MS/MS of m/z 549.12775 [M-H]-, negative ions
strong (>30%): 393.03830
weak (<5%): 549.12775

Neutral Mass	550.1369
Formula	C25H23FN8O2S2
Smiles	O=C(NCCN1CCOCC1)Nc1nc2ccc(Sc3nnc4ccc(-c5ccc(F)cc5)nn34)cc2s1
Instrument	Orbitrap ID-X
Collision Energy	NCE 30
